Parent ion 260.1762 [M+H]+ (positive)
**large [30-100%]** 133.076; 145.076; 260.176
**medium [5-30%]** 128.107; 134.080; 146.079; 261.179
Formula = C15H21N3O
Fragments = 145.076 C9H9N2+; 133.076 C8H9N2+; 128.107 C7H14NO+
Groups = secondary amine, benzene ring, imidazole
Smiles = CC(NCc1nc2ccccc2n1C)C1CCCO1
Name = [(1-methyl-1H-1,3-benzodiazol-2-yl)methyl][1-(oxolan-2-yl)ethyl]amine
Instrument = Bruker timsTOF Pro 2
Collision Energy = 20 eV
Ccs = 158.5
